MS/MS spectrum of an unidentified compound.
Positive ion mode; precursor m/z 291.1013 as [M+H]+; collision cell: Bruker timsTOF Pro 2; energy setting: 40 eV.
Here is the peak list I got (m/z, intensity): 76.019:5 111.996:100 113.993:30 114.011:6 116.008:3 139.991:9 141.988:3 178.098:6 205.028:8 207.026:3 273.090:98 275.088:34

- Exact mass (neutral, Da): 290.0934
- Provide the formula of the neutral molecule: C14H15ClN4O
- DBE: 9
- Deduced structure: O=C(Nc1cc(C2CCCC2)[nH]n1)c1cc(Cl)ccn1
